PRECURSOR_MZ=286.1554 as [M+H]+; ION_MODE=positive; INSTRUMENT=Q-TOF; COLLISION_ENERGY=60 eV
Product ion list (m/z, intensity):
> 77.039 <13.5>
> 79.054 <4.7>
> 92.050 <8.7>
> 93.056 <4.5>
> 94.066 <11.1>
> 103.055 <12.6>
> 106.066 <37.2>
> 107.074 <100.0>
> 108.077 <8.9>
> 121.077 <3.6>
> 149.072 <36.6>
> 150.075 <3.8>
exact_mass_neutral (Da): 285.1477
Best-matching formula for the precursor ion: C16H20N3O2+
Base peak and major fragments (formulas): 149.072 C8H9N2O+, 107.074 C7H9N+, 106.066 C7H8N+, 103.055 C8H7+, 77.039 C6H5+
Can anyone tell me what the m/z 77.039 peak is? C6H5+
Mass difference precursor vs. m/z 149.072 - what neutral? C8H11NO
Peaks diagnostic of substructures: 77.039 = phenyl
Elemental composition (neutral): C16H19N3O2
Ring/double-bond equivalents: 9
Functional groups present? alcohol, urea, benzene ring, pyridine
Tentative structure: Cc1ccc(CNC(=O)NC(CO)c2ccccc2)cn1
